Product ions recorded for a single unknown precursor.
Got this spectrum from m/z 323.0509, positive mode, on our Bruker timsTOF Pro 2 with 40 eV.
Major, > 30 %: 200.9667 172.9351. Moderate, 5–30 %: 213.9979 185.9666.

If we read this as [M+H]+, the neutral should be 323.0509 - 1.0073 = 322.0436 Da.
Elemental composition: C13H15BrN4O, +2.2 ppm, RDBE 8.
Fragments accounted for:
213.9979 C7H9BrN3+, loss of C6H7NO
200.9667 C6H6BrN2O+, loss of C7H10N2
185.9666 C5H5BrN3+, loss of C8H11NO
172.9351 C4H2BrN2O+, loss of C9H14N2
Parts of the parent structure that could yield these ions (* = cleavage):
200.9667 *C(=O)c1nn(CC)cc1Br
172.9351 *C(=O)c1nn(*)cc1Br
Conclusion: 4-bromo-1-ethyl-N-methyl-N-(6-methylpyridin-2-yl)-1H-pyrazole-3-carboxamide, C13H15BrN4O, CCn1cc(Br)c(C(=O)N(C)c2cccc(C)n2)n1.
